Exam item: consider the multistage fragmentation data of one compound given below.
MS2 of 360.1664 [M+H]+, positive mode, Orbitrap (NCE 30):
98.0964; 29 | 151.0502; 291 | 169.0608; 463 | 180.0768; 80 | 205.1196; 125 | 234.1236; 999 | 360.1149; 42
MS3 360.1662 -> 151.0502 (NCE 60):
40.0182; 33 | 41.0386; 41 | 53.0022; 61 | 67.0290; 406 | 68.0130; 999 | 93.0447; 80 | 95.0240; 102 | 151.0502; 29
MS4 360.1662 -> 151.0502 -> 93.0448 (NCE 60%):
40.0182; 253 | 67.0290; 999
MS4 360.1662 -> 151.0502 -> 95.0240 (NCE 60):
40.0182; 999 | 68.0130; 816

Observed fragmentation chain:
C17H22N5O4+ -(C10H15N3O2)-> C7H7N2O2+ -(C2H2O2)-> C5H5N2+
C17H22N5O4+ -(C10H15N3O2)-> C7H7N2O2+ -(C3H4O)-> C4H3N2O+
{"formula": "C17H21N5O4", "smiles": "COc1cncc(OC2CCCN(C(=O)c3cc4n(n3)CCCO4)C2)n1"}
